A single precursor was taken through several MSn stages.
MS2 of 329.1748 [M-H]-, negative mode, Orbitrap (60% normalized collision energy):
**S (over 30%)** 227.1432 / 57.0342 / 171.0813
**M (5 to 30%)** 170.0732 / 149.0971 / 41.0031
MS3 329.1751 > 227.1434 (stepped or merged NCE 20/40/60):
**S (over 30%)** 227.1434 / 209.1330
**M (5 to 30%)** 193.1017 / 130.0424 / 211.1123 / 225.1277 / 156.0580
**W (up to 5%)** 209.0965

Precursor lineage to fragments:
C20H25O4- -(C4H6O3)-> C16H19O-
1. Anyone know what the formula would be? C20H26O4
2. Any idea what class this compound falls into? Lipids and lipid-like molecules > Prenol lipids > Diterpenoids
3. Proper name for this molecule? 15-Hydroxy-7-oxodehydroabietic acid
4. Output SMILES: CC(C)(O)c1ccc2c(c1)C(=O)CC1C(C)(C(=O)O)CCCC21C
